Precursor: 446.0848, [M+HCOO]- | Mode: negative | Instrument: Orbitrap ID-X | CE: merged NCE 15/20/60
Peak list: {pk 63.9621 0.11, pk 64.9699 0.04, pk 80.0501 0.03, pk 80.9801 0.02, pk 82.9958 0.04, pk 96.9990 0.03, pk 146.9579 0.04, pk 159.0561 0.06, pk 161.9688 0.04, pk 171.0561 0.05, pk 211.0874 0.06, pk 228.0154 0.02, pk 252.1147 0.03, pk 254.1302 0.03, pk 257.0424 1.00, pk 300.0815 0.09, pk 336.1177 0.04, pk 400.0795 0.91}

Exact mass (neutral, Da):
401.0868
Any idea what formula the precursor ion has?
C20H20N3O5S2-
Key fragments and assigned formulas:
400.0795 C19H18N3O3S2-; 300.0815 C15H14N3O2S-; 257.0424 C10H13N2O2S2-; 159.0561 C9H7N2O-; 63.9621 O2S-
What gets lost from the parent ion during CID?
CH2O2 (formic acid from the adduct) to 400.0795
Anyone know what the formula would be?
C19H19N3O3S2
Count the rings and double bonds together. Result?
12
Connectivity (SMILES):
O=C(c1ccc2cc[nH]c2c1)N1CC2CC1CC2NS(=O)(=O)c1cccs1
